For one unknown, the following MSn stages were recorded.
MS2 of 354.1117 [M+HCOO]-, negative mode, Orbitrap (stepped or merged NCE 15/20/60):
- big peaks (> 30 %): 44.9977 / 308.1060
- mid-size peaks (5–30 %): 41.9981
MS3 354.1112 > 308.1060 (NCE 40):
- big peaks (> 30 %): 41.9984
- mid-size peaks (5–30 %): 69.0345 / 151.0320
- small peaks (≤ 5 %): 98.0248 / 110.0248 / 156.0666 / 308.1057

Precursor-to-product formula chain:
C17H21ClNO5- -(CH2O2)-> C16H19ClNO3-
What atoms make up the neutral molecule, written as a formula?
C16H20ClNO3
Structure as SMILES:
C1COCCC1(O)CNC(=O)C1(c2ccc(Cl)cc2)CC1
